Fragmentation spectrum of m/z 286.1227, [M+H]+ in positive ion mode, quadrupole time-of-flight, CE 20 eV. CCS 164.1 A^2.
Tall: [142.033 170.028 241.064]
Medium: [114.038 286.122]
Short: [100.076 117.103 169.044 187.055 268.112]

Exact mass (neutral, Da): 285.1147. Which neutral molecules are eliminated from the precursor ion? C2H7N (dimethylamine or ethylamine) to 241.064. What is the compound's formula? C12H19N3O3S. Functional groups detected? amide; thiazole. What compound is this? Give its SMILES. Cc1sc(=O)n(CC(=O)NCCC(=O)N(C)C)c1C.
